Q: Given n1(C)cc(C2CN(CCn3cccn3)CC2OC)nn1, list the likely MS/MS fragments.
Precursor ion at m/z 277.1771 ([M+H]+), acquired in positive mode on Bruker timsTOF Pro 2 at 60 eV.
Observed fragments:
68.0494 <46>
77.0387 <27>
78.0340 <19>
80.0495 <100>
81.0575 <24>
82.0650 <43>
92.0496 <25>
93.0577 <43>
94.0651 <100>
96.0444 <22>
106.0654 <58>
107.0613 <94>
107.0737 <24>
108.0817 <24>
117.0571 <18>
133.0758 <44>
CCS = 160.9
